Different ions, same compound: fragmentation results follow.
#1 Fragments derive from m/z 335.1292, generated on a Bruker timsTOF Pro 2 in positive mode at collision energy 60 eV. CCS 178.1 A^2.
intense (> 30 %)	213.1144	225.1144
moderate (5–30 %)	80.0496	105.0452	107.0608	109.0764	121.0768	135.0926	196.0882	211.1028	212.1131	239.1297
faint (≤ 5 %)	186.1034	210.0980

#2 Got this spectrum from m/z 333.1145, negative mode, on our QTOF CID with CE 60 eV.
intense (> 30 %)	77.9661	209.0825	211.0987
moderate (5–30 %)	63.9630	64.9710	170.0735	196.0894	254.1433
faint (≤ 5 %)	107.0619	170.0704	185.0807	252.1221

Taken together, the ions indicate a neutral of 334.1219 from 335.1292 as [M+H]+, 334.1218 from 333.1145 as [M-H]-.
formula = C14H18N6O2S
fragments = from the [M-H]- precursor, 211.0987 C12H11N4-, 196.0894 C12H10N3-, 170.0735 C10H8N3-, 77.9661 NO2S-, 64.9710 HO2S-
smiles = NS(=O)(=O)NCCNc1nc(-c2cccnc2)nc2c1CCC2
